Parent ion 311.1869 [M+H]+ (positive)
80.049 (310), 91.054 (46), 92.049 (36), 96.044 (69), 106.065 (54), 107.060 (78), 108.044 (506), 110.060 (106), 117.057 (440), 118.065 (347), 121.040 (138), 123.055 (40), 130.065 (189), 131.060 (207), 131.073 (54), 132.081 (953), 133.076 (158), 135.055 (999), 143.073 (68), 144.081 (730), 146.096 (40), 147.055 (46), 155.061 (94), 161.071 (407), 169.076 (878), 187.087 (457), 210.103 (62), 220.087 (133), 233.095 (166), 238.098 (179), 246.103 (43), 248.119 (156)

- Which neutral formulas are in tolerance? C10H24ClFN8 (-0.1 ppm), C18H22N4O (+0.8 ppm), C15H31FOS2 (-1.3 ppm), C10H26N6O3S (+2.9 ppm), C16H27N2O2P (-4.5 ppm); 9 CHNOPSFCl formulas within 5 ppm
- What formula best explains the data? C18H22N4O
- Can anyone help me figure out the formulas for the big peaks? 187.087 C11H11N2O+; 169.076 C11H9N2+; 161.071 C9H9N2O+; 144.081 C10H10N+; 135.055 C7H7N2O+; 132.081 C9H10N+; 117.057 C8H7N+; 108.044 C6H6NO+
- Can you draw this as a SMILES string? CN(C)C(=O)c1cccnc1N1CCC(c2ccccn2)CC1
- Instrument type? Orbitrap ID-X
- Which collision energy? NCE 60
